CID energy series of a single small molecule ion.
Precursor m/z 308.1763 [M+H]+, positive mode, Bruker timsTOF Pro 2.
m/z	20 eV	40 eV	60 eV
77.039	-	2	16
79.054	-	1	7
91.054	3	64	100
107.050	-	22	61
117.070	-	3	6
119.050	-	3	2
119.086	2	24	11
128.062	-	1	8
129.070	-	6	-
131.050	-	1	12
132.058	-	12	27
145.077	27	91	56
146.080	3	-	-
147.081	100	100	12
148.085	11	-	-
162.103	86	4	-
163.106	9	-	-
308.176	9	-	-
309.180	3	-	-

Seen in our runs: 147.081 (C10H11O+) tops the low-energy scan, 91.054 (C7H7+) tops the high-energy scan.
FRAGMENTS: 162.103 C9H12N3+; 147.081 C10H11O+; 145.077 C9H9N2+; 131.050 C9H7O+; 119.086 C9H11+; 107.050 C7H7O+; 91.054 C7H7+; 77.039 C6H5+
FORMULA: C19H21N3O
SMILES: Cn1c(CNC2CCCOc3ccccc32)nc2ccccc21
